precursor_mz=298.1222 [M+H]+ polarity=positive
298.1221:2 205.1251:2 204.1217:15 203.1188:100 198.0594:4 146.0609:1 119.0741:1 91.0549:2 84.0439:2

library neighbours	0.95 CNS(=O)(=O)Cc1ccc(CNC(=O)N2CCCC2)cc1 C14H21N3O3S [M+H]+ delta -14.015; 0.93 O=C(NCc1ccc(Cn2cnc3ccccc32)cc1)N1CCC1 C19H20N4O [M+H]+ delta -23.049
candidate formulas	C13H19N3O3S (+0.7 ppm), C11H21FNO5P (+2.6 ppm), C8H20ClN7OS (+3.6 ppm), C9H21ClN5O2P (+9.4 ppm); 33 CHNOPSFCl formulas within 10 ppm
formula	C13H19N3O3S
fragments	203.1188 C12H15N2O+; 198.0594 C9H12NO2S+
name	N-({4-[(methylsulfamoyl)methyl]phenyl}methyl)azetidine-1-carboxamide
smiles	CNS(=O)(=O)Cc1ccc(CNC(=O)N2CCC2)cc1
instrument	Bruker timsTOF Pro 2
collision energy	20 eV
ccs	169.0
